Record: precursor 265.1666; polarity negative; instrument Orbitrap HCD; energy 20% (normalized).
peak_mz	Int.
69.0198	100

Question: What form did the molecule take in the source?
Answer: [M-H]-
Question: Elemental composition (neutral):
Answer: C13H22N4O2
Question: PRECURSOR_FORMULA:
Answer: C13H21N4O2-
Question: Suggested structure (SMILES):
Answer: n1(C2(CC(=O)O)CCC(C(C)(C)C)CC2)cnnn1
